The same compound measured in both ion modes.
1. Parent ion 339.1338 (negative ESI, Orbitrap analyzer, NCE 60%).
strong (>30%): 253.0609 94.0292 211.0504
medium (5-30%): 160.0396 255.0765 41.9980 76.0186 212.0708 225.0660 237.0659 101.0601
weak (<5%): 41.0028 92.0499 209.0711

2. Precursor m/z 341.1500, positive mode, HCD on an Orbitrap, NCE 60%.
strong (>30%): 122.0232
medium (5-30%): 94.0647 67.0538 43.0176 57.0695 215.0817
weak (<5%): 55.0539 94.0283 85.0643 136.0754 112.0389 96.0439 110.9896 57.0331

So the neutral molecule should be 340.1411 from 339.1338 as [M-H]-; 340.1427 from 341.1500 as [M+H]+.
formula: C19H20N2O4
fragments: from the [M+H]+ precursor, 122.0232 C6H4NO2+; 94.0647 C6H8N+; 67.0538 C5H7+; 57.0695 C4H9+; 43.0176 C2H3O+
smiles: CC(=O)c1cccc(NC(=O)c2ccc(OC3CCOCC3)nc2)c1
